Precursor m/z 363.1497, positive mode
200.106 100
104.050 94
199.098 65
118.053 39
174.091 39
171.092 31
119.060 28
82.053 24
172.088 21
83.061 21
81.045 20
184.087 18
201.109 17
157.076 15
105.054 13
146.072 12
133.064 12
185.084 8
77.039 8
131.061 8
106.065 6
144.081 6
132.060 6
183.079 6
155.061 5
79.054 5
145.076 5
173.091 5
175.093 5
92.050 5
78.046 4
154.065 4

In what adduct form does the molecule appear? [M+H]+. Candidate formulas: C17H22N4O3S (+3.2 ppm), C16H27ClF4S (-9.4 ppm), C17H19FN4O4 (+9.4 ppm); 95 CHNOPSFCl formulas within 10 ppm. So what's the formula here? C17H22N4O3S. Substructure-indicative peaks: 77.039 = phenyl. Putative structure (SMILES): O=S(=O)(CC1CCCCO1)Nc1ccccc1-c1nc(C2CC2)n[nH]1. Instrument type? Bruker timsTOF Pro 2. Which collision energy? 60 eV. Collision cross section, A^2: 183.4.
